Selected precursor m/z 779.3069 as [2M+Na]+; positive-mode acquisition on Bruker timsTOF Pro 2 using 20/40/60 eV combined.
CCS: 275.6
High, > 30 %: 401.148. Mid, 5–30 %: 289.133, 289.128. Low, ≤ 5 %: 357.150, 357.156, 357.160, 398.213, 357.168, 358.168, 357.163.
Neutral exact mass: 378.1580. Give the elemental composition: C22H22N2O4. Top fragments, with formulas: 289.133 C19H17N2O+. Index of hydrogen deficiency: 13. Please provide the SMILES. c12ccccc1N(C(=O)Cc1ccc(NC(=O)C3(C(=O)O)CC3)cc1)CCC2.
